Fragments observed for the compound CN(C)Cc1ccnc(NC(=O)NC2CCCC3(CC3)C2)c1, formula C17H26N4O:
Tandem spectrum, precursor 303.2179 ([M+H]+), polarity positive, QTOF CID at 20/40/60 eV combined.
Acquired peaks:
78.0339  180 C5H4N+ | 95.0610  820 C5H7N2+ | 109.1020  330 C8H13+ | 121.0405  201 C6H5N2O+
152.1193  504 C8H14N3+ | 178.0981  523 C9H12N3O+ | 195.1247  741 C9H15N4O+ | 303.2186  1000 C17H27N4O+
Collision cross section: 184.4
